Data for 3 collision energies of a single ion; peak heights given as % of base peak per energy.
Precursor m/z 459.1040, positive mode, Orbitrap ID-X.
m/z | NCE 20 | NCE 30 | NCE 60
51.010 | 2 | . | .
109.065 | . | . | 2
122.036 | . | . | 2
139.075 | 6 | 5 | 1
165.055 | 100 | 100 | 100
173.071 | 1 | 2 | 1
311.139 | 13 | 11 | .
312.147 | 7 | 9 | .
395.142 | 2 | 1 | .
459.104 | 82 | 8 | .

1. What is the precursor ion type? [M+H]+
2. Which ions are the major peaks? 311.139 C18H19N2O3+, 165.055 C9H9O3+
3. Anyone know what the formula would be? C22H22N2O5S2
4. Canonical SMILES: c1c(NC(=O)c2ccc(OC)cc2OC)ccc2c1N(S(=O)(=O)c1cccs1)CCC2
